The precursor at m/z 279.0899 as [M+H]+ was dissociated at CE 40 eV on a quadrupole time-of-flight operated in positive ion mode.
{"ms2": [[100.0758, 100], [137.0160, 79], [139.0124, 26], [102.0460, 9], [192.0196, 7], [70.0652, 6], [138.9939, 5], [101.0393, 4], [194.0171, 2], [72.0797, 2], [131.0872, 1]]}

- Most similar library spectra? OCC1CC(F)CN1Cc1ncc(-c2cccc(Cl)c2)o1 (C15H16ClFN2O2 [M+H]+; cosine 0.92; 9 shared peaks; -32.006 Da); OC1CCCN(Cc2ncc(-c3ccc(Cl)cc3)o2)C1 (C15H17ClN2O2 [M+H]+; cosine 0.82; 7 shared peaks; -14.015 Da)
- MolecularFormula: C14H15ClN2O2
- Identify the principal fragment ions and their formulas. 192.0196 C10H7ClNO+; 100.0758 C5H10NO+; 70.0652 C4H8N+
- What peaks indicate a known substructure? 100.0758 = methylene-morpholinium
- Structure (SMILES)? Clc1cccc(-c2cnc(CN3CCOCC3)o2)c1
